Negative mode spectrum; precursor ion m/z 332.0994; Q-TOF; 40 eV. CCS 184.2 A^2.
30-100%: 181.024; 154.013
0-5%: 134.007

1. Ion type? [M-H]-
2. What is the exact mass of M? 333.1060
3. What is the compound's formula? C15H16FN5OS
4. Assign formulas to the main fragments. 181.024 C8H6FN2S-; 154.013 C7H5FNS-
5. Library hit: 3-(5-fluoro-6-methyl-1,3-benzothiazol-2-yl)-1-[2-(1-methyl-1H-pyrazol-3-yl)ethyl]urea
6. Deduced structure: O=C(NCCc1ccn(C)n1)Nc1nc2cc(F)c(C)cc2s1
